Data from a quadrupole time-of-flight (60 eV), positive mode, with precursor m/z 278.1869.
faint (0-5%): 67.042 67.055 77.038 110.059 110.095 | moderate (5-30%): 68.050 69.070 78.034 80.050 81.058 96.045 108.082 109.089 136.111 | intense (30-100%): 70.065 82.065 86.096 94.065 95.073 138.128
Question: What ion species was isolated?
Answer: [M+H]+
Question: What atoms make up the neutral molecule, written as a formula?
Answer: C15H23N3O2
Question: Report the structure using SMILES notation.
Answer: CCCCC(C(N)=O)N1CCC(Oc2ccccn2)C1
